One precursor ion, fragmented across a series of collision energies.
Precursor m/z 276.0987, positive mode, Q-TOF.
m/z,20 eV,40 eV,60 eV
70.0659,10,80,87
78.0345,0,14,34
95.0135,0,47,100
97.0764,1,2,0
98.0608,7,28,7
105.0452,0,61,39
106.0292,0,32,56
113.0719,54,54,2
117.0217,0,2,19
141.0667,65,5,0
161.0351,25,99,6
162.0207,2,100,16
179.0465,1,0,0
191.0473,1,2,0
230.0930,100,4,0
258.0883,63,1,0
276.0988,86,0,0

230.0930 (C12H12N3O2+) is most intense at low collision energy but is overtaken by 95.0135 (C5H3O2+) at high collision energy.
{"adduct": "[M+H]+", "formula": "C13H13N3O4", "name": "5-(furan-2-yl)-N-(2-oxopiperidin-3-yl)-1,2-oxazole-3-carboxamide", "smiles": "O=C(NC1CCCNC1=O)c1cc(-c2ccco2)on1"}
